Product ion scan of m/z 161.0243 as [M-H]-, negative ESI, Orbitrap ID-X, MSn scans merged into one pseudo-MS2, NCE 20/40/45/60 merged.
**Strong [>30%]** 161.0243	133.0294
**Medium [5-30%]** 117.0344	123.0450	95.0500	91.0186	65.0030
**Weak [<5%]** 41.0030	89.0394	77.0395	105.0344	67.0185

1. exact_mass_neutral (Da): 162.0317
2. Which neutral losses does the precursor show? CO (carbon monoxide) to 133.0294
3. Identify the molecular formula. C9H6O3
4. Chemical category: Organoheterocyclic compounds > Benzopyrans > 1-benzopyrans
5. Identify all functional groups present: phenol, benzene ring
6. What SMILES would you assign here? O=c1ccoc2cc(O)ccc12
7. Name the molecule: 7-Hydroxy-4-benzopyrone
